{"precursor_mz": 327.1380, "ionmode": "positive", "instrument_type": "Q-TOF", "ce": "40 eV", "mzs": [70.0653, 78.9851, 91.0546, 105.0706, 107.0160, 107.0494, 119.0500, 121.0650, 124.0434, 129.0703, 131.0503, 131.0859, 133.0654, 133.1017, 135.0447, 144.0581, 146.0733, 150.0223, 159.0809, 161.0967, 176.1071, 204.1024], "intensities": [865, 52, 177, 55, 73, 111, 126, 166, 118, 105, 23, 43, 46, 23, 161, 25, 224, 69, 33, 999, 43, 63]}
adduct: [M+H]+
formula: C15H22N2O4S
smiles: COc1ccc(C2CCCN2C(=O)NCCS(C)(=O)=O)cc1
name: N-(2-methanesulfonylethyl)-2-(4-methoxyphenyl)pyrrolidine-1-carboxamide
